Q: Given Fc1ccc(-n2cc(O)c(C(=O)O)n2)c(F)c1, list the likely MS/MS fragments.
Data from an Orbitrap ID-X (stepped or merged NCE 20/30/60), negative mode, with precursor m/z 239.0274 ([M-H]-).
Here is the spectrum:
93.015 (62), 113.021 (76), 120.025 (3), 128.032 (9), 148.020 (4), 157.011 (3), 168.026 (100), 175.031 (10), 195.037 (11), 239.027 (44)
